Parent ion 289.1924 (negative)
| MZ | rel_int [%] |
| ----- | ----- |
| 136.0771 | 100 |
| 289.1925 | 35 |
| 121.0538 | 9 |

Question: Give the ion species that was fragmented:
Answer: [M-H]-
Question: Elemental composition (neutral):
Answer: C17H26N2O2
Question: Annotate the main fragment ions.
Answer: 136.0771 C8H10NO-, 121.0538 C7H7NO-
Question: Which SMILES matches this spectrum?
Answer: CCc1ccc(O)c(NC(=O)CC(C)C2CCCNC2)c1
Question: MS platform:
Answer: Bruker timsTOF Pro 2
Question: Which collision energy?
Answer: stepped 20/40/60 eV
Question: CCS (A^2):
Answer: 177.2
